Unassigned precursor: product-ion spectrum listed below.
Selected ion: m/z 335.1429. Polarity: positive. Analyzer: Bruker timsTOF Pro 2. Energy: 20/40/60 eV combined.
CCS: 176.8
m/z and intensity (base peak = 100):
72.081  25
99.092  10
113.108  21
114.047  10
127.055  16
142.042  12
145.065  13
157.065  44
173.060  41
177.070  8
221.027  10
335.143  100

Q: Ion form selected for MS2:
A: [M+H]+
Q: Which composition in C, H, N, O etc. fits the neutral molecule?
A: C17H22N2O3S
Q: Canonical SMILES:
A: N1(CC)CCN(S(=O)(=O)c2ccc(OC)c3ccccc23)CC1
